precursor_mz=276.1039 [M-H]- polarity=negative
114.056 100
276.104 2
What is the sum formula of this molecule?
C15H16FNO3
Key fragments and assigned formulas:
114.056 C5H8NO2-
Which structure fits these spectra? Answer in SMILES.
O=C(O)C1CCCN1C(=O)CC=Cc1ccc(F)cc1
Name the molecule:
(2S)-1-[4-(4-fluorophenyl)but-3-enoyl]pyrrolidine-2-carboxylic acid
Instrument:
Bruker timsTOF Pro 2
Which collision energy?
20 eV
Collision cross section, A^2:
252.3
